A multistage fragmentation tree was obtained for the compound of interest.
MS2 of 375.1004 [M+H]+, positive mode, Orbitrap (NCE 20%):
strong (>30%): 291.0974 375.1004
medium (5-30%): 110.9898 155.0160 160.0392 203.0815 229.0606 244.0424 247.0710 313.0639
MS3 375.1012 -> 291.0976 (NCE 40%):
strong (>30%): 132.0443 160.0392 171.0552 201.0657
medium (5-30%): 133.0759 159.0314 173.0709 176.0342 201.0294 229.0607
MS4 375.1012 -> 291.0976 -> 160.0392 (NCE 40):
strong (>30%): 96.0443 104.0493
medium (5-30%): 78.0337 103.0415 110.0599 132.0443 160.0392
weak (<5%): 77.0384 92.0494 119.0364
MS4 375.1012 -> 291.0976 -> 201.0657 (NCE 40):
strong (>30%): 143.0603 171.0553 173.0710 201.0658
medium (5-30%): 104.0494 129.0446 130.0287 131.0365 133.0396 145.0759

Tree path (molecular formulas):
C18H19N2O5S+ -(C4H4S)-> C14H15N2O5+ -(C5H9NO3)-> C9H6NO2+
C18H19N2O5S+ -(C4H4S)-> C14H15N2O5+ -(C3H6O3)-> C11H9N2O2+
Q: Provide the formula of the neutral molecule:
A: C18H18N2O5S
Q: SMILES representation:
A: O=C(C1=C(O)C(=O)N(CCOCCO)C1c1ccccn1)c1cccs1
Q: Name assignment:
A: 4-hydroxy-1-[2-(2-hydroxyethoxy)ethyl]-2-pyridin-2-yl-3-(thiophene-2-carbonyl)-2H-pyrrol-5-one
